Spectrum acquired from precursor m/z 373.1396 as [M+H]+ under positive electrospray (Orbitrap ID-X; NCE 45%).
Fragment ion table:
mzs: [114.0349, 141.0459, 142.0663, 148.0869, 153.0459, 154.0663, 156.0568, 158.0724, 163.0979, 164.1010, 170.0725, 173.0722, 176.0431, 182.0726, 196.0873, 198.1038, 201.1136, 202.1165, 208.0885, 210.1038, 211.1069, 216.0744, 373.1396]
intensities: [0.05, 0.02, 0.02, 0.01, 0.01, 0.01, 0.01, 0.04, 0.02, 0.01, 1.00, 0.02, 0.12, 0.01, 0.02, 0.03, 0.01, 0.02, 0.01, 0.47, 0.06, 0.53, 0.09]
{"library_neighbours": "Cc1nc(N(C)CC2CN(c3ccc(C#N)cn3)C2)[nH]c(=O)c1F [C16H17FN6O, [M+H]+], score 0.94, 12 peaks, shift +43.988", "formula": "C15H16F4N6O", "precursor_ion": "C15H17F4N6O+", "smiles": "Cc1nc(N(C)CC2CN(c3cc(C(F)(F)F)ncn3)C2)[nH]c(=O)c1F"}
